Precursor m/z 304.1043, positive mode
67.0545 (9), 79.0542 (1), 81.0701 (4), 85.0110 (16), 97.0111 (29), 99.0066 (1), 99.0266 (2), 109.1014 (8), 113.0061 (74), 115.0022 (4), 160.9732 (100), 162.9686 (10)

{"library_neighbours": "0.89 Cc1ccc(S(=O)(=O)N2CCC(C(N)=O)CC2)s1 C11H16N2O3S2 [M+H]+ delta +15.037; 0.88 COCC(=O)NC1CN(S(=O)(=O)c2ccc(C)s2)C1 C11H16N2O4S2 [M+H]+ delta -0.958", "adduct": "[M+H]+", "neutral_mass": "303.0963", "formula": "C13H21NO3S2", "fragments": "160.9732 C5H5O2S2+; 109.1014 C8H13+; 97.0111 C5H5S+; 85.0110 C4H5S+; 81.0701 C6H9+; 67.0545 C5H7+", "groups": "alcohol; sulfonamide; thiophene", "smiles": "Cc1ccc(S(=O)(=O)NCC2(CO)CCCCC2)s1", "name": "N-{[1-(hydroxymethyl)cyclohexyl]methyl}-5-methylthiophene-2-sulfonamide", "instrument": "Bruker timsTOF Pro 2", "collision_energy": "40 eV", "ccs": "168.0"}
